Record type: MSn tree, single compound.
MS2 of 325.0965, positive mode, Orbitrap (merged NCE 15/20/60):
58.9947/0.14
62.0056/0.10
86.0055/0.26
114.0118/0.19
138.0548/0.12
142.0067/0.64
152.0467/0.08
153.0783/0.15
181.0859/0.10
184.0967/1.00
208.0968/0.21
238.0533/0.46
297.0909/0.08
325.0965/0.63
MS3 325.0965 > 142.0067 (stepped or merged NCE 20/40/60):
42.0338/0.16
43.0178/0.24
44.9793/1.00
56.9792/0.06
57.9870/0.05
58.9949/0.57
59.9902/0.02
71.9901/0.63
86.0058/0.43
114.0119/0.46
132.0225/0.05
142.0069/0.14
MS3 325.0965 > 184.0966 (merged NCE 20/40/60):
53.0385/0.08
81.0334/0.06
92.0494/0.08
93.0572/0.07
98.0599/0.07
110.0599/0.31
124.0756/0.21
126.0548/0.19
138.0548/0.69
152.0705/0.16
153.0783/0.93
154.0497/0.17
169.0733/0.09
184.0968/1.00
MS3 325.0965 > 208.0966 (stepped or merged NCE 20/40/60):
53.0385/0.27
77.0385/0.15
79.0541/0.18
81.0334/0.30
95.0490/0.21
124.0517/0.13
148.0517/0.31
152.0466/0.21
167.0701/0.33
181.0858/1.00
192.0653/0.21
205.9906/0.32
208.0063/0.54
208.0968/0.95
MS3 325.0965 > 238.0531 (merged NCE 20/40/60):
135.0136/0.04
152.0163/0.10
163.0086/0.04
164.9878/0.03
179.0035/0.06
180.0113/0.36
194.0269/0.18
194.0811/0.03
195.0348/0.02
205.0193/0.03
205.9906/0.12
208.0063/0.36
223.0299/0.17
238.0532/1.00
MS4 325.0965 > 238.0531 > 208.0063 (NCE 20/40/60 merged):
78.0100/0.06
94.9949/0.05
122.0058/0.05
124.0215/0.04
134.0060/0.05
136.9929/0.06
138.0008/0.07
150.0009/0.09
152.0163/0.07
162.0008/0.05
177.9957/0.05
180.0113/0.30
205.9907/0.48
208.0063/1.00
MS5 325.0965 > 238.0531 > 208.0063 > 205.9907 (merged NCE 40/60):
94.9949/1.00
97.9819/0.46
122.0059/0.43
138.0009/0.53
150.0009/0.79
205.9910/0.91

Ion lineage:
C13H17N4O4S+ -(C9H13NO3)-> C4H4N3OS+
C13H17N4O4S+ -(C4H3N3OS)-> C9H14NO3+
C13H17N4O4S+ -(C2H3N3OS)-> C11H14NO3+
C13H17N4O4S+ -(C2H5N3O)-> C11H12NO3S+ -(C2H6)-> C9H6NO3S+ -(H2)-> C9H4NO3S+
Q: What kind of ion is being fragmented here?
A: [M+H]+
Q: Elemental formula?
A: C13H16N4O4S
Q: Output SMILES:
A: O=C(CSc1cn[nH]n1)Nc1cc(OC)c(OC)c(OC)c1
